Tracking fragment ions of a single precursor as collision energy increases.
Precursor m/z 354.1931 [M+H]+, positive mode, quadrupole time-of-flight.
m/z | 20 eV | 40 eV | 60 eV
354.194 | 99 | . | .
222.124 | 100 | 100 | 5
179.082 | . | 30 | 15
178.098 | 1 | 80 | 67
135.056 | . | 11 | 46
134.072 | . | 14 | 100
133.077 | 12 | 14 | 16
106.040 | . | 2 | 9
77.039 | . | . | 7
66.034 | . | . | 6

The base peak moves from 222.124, C11H16N3O2+, at the lowest energy to 134.072, C7H8N3+, at the highest.
FRAGMENTS	222.124 C11H16N3O2+; 179.082 C9H11N2O2+; 178.098 C9H12N3O+; 135.056 C7H7N2O+; 134.072 C7H8N3+; 133.077 C8H9N2+
FORMULA	C19H23N5O2
SMILES	Cc1nc2ccccc2n1CCNC(=O)c1n[nH]c2c1CC(C)OC2C
